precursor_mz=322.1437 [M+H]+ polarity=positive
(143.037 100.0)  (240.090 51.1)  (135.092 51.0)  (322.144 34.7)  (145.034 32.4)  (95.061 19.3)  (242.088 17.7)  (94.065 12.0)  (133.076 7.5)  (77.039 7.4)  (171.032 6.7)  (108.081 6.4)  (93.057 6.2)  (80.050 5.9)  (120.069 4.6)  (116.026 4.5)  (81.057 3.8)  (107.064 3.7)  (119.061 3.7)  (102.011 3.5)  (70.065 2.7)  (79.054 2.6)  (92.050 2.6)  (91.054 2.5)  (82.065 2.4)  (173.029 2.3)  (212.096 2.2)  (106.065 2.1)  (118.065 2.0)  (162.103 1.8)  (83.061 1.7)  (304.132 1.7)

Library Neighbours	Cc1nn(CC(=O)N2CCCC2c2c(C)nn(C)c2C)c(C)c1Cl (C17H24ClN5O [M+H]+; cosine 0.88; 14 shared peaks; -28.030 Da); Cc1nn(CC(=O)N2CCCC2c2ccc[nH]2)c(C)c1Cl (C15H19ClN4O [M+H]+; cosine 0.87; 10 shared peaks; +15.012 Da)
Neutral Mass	321.1356
Candidate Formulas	C15H20ClN5O (+2.4 ppm), C15H22F3NOS (-3.1 ppm), C13H16FN7O2 (+4.6 ppm), C12H20FN3O6 (+8.8 ppm), C10H22F3N3O3S (+9.4 ppm); 39 CHNOPSFCl formulas within 10 ppm
Formula	C15H20ClN5O
Smiles	Cc1nn(CC(=O)N2CCCC2c2cnn(C)c2)c(C)c1Cl
Instrument	Bruker timsTOF Pro 2
Collision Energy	20/40/60 eV combined
Ccs	174.1
